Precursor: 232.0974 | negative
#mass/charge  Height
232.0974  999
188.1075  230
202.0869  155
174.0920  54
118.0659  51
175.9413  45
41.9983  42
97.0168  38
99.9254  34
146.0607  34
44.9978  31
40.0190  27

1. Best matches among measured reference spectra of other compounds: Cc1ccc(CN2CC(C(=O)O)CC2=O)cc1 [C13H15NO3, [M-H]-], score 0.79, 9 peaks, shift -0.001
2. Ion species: [M-H]-
3. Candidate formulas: C8H16ClN5O (+1.5 ppm), C13H15NO3 (-2.2 ppm), C8H15F4NO2 (+3.4 ppm); 6 CHNOPSFCl formulas within 5 ppm
4. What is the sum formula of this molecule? C13H15NO3
5. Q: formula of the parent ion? C13H14NO3-
6. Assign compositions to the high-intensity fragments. 202.0869 C12H12NO2-, 188.1075 C12H14NO-, 174.0920 C11H12NO-
7. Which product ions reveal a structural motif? 41.9983 = cyanate
8. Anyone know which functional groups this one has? carboxylic acid; lactam; benzene ring
9. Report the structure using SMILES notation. CC(c1ccccc1)N1CC(C(=O)O)CC1=O
10. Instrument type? Orbitrap ID-X, MSn scans merged into one pseudo-MS2
11. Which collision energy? stepped or merged NCE 20/30/40/60
